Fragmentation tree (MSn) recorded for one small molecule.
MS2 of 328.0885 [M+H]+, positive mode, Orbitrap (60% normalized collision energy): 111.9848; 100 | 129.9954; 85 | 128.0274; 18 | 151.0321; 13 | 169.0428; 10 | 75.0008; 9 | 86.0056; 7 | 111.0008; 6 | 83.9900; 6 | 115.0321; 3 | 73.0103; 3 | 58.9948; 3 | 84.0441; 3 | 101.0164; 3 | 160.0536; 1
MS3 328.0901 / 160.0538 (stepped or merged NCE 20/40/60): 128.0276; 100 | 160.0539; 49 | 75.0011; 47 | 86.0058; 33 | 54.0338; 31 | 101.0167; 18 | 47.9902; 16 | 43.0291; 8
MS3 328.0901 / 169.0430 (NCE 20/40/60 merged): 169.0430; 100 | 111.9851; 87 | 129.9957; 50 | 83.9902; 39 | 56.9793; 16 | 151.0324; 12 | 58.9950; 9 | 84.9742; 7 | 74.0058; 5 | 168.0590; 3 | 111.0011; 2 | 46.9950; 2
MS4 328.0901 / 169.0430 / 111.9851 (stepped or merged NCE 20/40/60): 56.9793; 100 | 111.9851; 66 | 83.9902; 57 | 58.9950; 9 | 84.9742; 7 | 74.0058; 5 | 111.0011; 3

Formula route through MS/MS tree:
C12H18N5O2S2+, minus C7H8N2OS gives C5H10N3OS+
C12H18N5O2S2+, minus C5H9N3OS gives C7H9N2OS+, minus C3H7N gives C4H2NOS+
{"formula": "C12H17N5O2S2", "smiles": "COCCc1nsc(NC(C)CNC(=O)c2ccsn2)n1"}
